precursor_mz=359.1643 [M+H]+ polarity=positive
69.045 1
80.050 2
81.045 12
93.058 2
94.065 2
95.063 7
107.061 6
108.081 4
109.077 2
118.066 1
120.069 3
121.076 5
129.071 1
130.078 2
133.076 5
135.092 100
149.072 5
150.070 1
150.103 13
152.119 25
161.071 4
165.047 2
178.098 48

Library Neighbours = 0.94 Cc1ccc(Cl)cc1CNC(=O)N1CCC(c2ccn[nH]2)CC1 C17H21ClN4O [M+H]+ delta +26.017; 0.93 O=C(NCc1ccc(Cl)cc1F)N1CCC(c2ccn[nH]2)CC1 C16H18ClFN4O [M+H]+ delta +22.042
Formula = C19H23ClN4O
Fragments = 178.098 C9H12N3O+, 152.119 C8H14N3+, 135.092 C8H11N2+
Smiles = C1C(NC(=O)N2CCC(c3ccn[nH]3)CC2)CC1c1ccc(Cl)cc1
Instrument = Bruker timsTOF Pro 2
Collision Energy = 40 eV
Ccs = 194.7
